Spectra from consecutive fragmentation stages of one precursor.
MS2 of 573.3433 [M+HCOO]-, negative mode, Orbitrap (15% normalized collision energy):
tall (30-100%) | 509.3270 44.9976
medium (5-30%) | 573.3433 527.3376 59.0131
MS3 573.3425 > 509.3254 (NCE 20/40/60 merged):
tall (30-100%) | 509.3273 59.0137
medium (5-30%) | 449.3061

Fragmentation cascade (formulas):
C33H49O8- -(CH4O3)-> C32H45O5-
Formula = C32H48O6
Smiles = CC(=O)OC(CC(C)C1=C2CC(O)C3C4(C)CCC(=O)C(C)(C)C4CCC3(C)C2(C)CC1=O)C1OC1(C)C
Name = Alisol C monoacetate
Main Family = Alismataceae
